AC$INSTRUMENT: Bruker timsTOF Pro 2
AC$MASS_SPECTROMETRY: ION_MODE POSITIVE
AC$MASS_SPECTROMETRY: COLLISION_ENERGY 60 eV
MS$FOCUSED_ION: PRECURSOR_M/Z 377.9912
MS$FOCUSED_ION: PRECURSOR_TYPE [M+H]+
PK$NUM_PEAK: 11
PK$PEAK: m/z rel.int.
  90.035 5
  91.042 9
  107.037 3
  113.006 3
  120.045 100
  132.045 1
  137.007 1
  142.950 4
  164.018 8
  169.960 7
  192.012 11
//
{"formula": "C15H12BrN3O2S", "groups": "amide; pyridine; furan; thiazole; aryl bromide", "smiles": "Cc1ccc(-c2nc(C(=O)Nc3ncc(Br)cc3C)cs2)o1"}
